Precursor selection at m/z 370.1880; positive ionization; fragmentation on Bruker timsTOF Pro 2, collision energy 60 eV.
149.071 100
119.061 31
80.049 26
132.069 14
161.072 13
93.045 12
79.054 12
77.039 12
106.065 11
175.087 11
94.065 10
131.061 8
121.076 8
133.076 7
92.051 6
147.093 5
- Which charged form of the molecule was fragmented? [M+H]+
- exact_mass_neutral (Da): 369.1801
- Predicted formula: C19H23N5O3
- Assign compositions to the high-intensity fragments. 161.072 C9H9N2O+; 149.071 C8H9N2O+; 132.069 C8H8N2+; 119.061 C7H7N2+; 93.045 C5H5N2+
- List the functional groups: amide; benzene ring; imidazole; pyrazole
- Structure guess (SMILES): CC1Cc2c(nn(C)c2C(=O)NCCn2c(=O)[nH]c3ccccc32)C(C)O1
